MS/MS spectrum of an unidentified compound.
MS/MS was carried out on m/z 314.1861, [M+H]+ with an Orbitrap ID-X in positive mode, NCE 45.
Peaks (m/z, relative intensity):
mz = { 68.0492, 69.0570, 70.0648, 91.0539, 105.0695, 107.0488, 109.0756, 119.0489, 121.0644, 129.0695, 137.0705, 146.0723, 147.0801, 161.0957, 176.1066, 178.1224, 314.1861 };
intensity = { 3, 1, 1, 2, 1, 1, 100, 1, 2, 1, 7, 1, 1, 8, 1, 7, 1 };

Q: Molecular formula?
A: C18H23N3O2
Q: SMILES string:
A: COc1ccc(C2CCN(C(=O)Cc3c(C)n[nH]c3C)C2)cc1
